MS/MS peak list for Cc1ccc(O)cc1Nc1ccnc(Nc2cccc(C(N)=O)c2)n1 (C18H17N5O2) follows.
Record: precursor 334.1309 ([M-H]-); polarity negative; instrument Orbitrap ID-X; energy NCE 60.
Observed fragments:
122.0607 999 C7H8NO-
120.0450 323 C7H6NO-
65.0141 131
41.9982 101 CNO-
